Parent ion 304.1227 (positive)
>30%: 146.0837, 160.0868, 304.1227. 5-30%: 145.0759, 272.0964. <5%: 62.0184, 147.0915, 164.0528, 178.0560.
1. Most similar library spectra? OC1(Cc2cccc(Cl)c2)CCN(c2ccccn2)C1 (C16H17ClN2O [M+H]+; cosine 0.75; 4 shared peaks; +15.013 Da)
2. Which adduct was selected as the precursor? [M+H]+
3. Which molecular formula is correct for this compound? C14H17N5OS
4. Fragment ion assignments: 272.0964 C13H14N5S+
5. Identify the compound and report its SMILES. COCCc1nnc2sc(-c3ccc(N(C)C)cc3)nn12
6. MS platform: Orbitrap ID-X
7. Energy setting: NCE 30
